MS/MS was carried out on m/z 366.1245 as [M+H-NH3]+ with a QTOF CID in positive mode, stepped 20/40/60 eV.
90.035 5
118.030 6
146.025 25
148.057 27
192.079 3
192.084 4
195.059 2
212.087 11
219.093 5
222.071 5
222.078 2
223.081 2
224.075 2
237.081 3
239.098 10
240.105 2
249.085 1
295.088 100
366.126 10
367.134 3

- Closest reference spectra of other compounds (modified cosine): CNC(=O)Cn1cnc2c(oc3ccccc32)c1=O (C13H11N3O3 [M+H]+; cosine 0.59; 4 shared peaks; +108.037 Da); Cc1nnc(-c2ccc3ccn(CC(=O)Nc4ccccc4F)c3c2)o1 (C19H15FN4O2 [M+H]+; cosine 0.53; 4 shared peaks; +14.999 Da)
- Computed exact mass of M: 382.1441
- Formulas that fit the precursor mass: C20H19FN4O3 (-0.9 ppm), C11H25ClF2N4O6 (+1.8 ppm), C18H18F4N4O (+5.5 ppm), C10H20F2N10O2S (-5.7 ppm), C28H18N2 (-8.4 ppm); 116 CHNOPSFCl formulas within 10 ppm
- So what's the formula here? C20H19FN4O3
- Which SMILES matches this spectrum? NC(=O)CCNC(=O)c1cccc(NC(=O)Cc2c[nH]c3ccc(F)cc23)c1
